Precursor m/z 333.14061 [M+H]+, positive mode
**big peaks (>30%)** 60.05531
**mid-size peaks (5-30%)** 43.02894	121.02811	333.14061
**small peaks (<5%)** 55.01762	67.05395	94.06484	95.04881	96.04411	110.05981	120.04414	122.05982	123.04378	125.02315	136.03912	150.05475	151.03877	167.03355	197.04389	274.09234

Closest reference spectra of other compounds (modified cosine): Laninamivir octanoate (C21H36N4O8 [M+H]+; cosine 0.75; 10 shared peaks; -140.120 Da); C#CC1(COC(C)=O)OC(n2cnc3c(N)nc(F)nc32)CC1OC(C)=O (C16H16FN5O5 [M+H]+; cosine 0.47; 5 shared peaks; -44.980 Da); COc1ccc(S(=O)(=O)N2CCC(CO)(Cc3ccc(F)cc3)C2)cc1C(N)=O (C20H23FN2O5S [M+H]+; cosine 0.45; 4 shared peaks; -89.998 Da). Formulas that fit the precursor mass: C8H16F4N8O2 (+0.3 ppm), C12H20N4O7 (+0.4 ppm), C11H26FN2O4PS (-0.5 ppm), C13H19ClF2N6 (+1.7 ppm), C11H24O11 (+4.4 ppm); 32 CHNOPSFCl formulas within 5 ppm. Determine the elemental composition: C12H20N4O7. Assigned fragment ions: 274.09234 C11H16NO7+, 167.03355 C8H7O4+, 96.04411 C5H6NO+, 60.05531 CH6N3+, 43.02894 CH3N2+. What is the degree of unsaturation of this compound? 5. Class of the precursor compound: Carboxylic acids and derivatives / Carboxylic acid derivatives. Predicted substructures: carboxylic acid; amide; alcohol; guanidine. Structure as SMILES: CC(=O)NC1C(N=C(N)N)C=C(C(=O)O)OC1C(O)C(O)CO. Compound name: Zanamivir. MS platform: Orbitrap ID-X. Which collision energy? NCE 15/20/60 merged.
